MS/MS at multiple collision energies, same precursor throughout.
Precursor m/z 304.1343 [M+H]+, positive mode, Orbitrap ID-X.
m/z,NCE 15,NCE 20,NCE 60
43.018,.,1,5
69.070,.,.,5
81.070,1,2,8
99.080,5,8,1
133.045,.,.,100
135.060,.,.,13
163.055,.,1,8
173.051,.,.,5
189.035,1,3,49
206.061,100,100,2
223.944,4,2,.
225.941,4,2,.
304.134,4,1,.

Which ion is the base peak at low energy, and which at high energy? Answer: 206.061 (C11H9FNO2+) and 133.045 (C9H6F+), respectively.
Fragments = 206.061 C11H9FNO2+; 189.035 C11H6FO2+; 135.060 C9H8F+; 133.045 C9H6F+
Formula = C17H18FNO3
Smiles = CC1(NC(=O)c2ccc(-c3ccc(F)cc3)o2)CCOCC1
